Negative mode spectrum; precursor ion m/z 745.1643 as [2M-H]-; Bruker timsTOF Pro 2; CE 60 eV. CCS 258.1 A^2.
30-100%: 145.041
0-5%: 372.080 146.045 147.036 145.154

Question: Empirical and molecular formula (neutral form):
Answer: C18H13F2N3O4
Question: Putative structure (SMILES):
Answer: O=C(CCn1ncc(=O)c2ccccc21)Nc1ccc2c(c1)OC(F)(F)O2
